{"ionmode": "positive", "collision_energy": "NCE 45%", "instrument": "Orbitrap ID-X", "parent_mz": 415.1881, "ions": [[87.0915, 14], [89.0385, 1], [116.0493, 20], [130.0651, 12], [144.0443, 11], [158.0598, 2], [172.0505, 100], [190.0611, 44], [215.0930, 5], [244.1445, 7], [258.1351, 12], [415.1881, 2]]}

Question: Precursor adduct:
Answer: [M+H]+
Question: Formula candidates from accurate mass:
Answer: C19H33ClF2O3S (+0.3 ppm), C23H22N6O2 (+1.0 ppm), C28H24F2O (+3.1 ppm), C20H28F2N2O3S (+4.7 ppm); 62 CHNOPSFCl formulas within 5 ppm
Question: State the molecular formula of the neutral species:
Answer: C23H22N6O2
Question: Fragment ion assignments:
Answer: 258.1351 C13H16N5O+; 190.0611 C9H8N3O2+; 172.0505 C9H6N3O+; 116.0493 C8H6N+; 87.0915 C4H11N2+
Question: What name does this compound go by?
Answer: 2-(1H-INDOL-3-YL)-1-{4-[5-(PYRIDIN-4-YL)-1H-PYRAZOLE-3-CARBONYL]PIPERAZIN-1-YL}ETHAN-1-ONE
Question: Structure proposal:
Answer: O=C(Cc1c[nH]c2ccccc12)N1CCN(C(=O)c2cc(-c3ccncc3)n[nH]2)CC1
